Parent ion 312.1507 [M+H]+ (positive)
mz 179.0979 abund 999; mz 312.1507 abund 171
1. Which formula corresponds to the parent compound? C18H18FN3O
2. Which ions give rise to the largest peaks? 179.0979 C10H12FN2+
3. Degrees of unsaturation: 11
4. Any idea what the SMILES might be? Cc1cccc(NC(=O)N(C2=NCCC2)c2cccc(F)c2)c1
5. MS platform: Orbitrap ID-X
6. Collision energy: NCE 20%
